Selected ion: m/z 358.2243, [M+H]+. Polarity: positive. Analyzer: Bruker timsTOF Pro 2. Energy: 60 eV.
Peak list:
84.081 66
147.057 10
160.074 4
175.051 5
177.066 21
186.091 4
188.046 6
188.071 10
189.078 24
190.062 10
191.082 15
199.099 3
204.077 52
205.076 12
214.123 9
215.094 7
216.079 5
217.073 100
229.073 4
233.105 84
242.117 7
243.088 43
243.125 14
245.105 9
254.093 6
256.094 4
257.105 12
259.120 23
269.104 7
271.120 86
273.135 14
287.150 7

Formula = C19H27N5O2
Groups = methoxy; tertiary amine; aniline nitrogen; benzene ring; pyrrolidine; pyrimidine
Smiles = COc1cc2nc(N3CCC(CN4CCCC4)C3)nc(N)c2cc1OC
